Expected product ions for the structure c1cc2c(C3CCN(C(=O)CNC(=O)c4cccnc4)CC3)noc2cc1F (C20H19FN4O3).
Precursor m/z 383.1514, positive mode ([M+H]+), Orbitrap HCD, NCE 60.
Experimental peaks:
106.029 100 C6H4NO+
135.055 50 C7H7N2O+
95.073 40
94.065 33 C6H8N+
78.034 18 C5H4N+
82.065 13 C5H8N+
84.081 12 C5H10N+
221.109 11 C12H14FN2O+
178.066 10 C10H9FNO+
96.044 9 C5H6NO+
56.049 7 C3H6N+
107.060 5 C6H7N2+
80.049 5 C5H6N+
219.093 4 C12H12FN2O+
96.081 4 C6H10N+
204.082 4 C12H11FNO+
